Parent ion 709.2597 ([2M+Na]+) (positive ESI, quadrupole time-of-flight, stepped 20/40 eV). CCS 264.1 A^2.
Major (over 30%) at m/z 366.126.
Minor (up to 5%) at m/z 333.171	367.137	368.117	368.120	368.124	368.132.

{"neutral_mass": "343.1354", "formula": "C18H21N3O2S", "rdbe": "10"}
